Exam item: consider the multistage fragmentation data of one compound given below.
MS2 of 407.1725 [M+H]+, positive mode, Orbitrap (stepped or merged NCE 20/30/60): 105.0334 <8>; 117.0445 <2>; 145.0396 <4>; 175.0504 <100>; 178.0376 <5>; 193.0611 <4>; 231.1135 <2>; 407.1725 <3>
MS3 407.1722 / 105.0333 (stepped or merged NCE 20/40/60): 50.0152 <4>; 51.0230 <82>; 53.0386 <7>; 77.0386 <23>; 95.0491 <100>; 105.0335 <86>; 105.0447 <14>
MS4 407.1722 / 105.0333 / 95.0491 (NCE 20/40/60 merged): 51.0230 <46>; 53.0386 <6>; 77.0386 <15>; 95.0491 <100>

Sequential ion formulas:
C22H23N4O4+, minus C15H18N4O3 gives C7H5O+
{"formula": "C22H22N4O4", "smiles": "c1cnc2[nH]cc(C(=O)C(=O)N3CCN(C(=O)c4ccccc4)CC3C)c2c1OC"}
